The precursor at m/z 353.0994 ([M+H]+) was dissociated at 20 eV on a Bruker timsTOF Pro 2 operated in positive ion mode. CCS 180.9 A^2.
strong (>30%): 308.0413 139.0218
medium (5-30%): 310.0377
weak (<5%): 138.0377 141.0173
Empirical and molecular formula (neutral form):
C16H20N2O3S2
Elucidated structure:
C(=O)(NCc1ccccc1S(=O)(=O)N(C)C)c1cc(C)c(C)s1
